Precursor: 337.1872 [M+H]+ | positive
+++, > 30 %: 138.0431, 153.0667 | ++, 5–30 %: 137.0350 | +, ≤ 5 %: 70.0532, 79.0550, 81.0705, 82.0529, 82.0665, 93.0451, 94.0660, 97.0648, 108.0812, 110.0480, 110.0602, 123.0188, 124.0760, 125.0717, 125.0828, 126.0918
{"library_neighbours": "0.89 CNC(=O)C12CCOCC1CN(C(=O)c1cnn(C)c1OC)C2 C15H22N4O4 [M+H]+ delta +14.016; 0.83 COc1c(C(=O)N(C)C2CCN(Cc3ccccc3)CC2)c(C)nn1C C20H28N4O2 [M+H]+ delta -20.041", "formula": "C16H24N4O4", "fragments": "153.0667 C7H9N2O2+; 138.0431 C6H6N2O2+; 137.0350 C6H5N2O2+", "smiles": "CNC(=O)C12CCOCC1CN(C(=O)c1c(C)nn(C)c1OC)C2", "instrument": "Bruker timsTOF Pro 2", "collision_energy": "60 eV", "ccs": "178.4"}
